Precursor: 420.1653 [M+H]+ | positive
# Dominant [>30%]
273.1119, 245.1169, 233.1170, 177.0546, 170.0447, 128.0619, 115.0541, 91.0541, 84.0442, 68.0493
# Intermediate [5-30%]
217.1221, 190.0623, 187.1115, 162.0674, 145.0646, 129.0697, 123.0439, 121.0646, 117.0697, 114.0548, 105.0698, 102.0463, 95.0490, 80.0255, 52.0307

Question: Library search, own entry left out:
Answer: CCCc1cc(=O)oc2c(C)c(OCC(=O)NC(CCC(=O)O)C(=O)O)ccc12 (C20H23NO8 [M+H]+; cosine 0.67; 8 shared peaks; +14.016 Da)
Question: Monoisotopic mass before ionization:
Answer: 419.1580
Question: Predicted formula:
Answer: C21H25NO8
Question: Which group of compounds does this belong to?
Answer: Carboxylic acids and derivatives / Amino acids, peptides, and analogues
Question: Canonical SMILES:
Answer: CCCCc1cc(=O)oc2c(C)c(OCC(=O)NC(CCC(=O)O)C(=O)O)ccc12
Question: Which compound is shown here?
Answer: EiM07-16978
Question: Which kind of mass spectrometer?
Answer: Orbitrap ID-X, MSn scans merged into one pseudo-MS2
Question: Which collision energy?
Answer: merged NCE 20/30/40/60
